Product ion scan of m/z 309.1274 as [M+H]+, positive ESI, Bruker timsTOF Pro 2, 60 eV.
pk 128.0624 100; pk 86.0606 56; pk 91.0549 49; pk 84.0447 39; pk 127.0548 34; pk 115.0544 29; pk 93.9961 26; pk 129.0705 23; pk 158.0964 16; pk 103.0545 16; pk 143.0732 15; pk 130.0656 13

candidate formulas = C15H18ClFN4 (-0.9 ppm), C15H20N2O3S (+2.1 ppm), C10H15F3N6O2 (-2.4 ppm), C10H21ClN6OS (+4.9 ppm), C10H20F4N2O2S (+6.4 ppm); 41 CHNOPSFCl formulas within 10 ppm
formula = C15H20N2O3S
groups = sulfonamide, benzene ring, morpholine
smiles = O=S(=O)(N1CC=C(c2ccccc2)CC1)N1CCOCC1
